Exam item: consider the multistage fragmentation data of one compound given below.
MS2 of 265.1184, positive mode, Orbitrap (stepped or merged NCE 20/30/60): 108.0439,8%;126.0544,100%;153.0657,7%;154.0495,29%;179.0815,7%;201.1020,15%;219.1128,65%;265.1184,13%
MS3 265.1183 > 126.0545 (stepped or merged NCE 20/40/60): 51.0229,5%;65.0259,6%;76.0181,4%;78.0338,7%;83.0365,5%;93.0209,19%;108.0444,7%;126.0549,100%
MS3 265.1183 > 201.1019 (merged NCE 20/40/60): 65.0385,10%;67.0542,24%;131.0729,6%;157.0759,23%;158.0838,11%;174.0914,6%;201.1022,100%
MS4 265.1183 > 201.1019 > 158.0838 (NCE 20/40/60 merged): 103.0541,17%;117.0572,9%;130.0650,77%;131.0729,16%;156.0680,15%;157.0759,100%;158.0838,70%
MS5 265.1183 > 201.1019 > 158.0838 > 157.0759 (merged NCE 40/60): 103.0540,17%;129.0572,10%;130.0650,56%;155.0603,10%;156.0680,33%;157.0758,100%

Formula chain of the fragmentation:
C13H17N2O4+ -(C7H9NO2)-> C6H8NO2+
C13H17N2O4+ -(CH4O3)-> C12H13N2O+ -(C2H3O)-> C10H10N2+ -(H)-> C10H9N2+
Q: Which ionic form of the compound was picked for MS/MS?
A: [M+H]+
Q: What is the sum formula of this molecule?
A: C13H16N2O4
Q: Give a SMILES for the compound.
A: COc1ccnc(C(=O)NC(CC2CC2)C(=O)O)c1
